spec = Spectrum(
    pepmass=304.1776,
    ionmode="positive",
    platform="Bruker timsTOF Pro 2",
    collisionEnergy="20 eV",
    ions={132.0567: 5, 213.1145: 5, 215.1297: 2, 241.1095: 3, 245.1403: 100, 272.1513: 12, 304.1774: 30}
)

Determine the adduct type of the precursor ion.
[M+H]+
Formulas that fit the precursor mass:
C15H21N5O2 (+2.6 ppm), C14H26ClN3O2 (-3.4 ppm), C14H25NO6 (+7.0 ppm); 14 CHNOPSFCl formulas within 10 ppm
Which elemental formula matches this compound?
C15H21N5O2
Interpreted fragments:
272.1513 C14H18N5O+, 245.1403 C13H17N4O+, 213.1145 C12H13N4+
Propose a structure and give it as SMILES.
CNC(=O)C1(COC)CCCN1Cc1cn2cccnc2n1
